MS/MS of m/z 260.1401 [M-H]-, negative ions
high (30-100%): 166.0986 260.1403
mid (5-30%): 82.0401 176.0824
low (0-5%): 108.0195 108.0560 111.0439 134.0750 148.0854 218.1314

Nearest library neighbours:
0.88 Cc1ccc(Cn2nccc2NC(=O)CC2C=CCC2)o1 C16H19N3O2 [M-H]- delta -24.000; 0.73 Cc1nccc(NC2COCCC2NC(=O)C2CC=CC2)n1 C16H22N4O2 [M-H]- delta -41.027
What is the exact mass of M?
261.1477
Proposed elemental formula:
C14H19N3O2
Which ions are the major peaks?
218.1314 C12H16N3O-, 176.0824 C9H10N3O-, 166.0986 C8H12N3O-, 82.0401 C3H4N3-
Q: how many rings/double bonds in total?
7
Present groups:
amide, furan, pyrazole
Deduced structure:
Cc1ccc(Cn2nccc2NC(=O)CC(C)C)o1
Instrument:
Bruker timsTOF Pro 2
CE:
20 eV
Collision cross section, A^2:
177.8
